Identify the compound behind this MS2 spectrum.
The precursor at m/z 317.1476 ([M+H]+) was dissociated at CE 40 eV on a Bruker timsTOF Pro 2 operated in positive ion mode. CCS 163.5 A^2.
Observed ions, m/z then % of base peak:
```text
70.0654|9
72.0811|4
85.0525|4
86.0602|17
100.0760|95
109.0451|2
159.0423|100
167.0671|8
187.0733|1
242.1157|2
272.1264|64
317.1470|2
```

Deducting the [M+H]+ adduct from the precursor gives 317.1476 - 1.0073 = 316.1403 Da.
10 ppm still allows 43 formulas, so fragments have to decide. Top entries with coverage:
C15H19F3N2O2 +1.5 ppm, 100%
C13H16N8O2 +2.2 ppm, 99%
C9H24N4O6S -4.2 ppm, 100%
Product-ion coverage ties C15H19F3N2O2 with C9H24N4O6S; formula assigned as C15H19F3N2O2 (+1.5 ppm, RDBE 6).
Product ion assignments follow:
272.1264 C14H17F3NO+, loss of formamide (or NH3 + CO) (CH3NO)
159.0423 C8H6F3+, loss of C7H14N2O2
100.0760 C5H10NO+, loss of C10H10F3NO; methylene-morpholinium
86.0602 C4H8NO+, loss of C11H12F3NO
70.0654 C4H8N+, loss of C11H12F3NO2
Assign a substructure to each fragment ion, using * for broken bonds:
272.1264 *C1CN(CCCc2ccc(C(F)(F)F)cc2)CCO1
159.0423 *Cc1ccc(C(F)(F)F)cc1
100.0760 *CN1CCOC(*)C1
86.0602 *C1CN(*)CCO1
Compound: NC(=O)C1CN(CCCc2ccc(C(F)(F)F)cc2)CCO1; Formula: C15H19F3N2O2
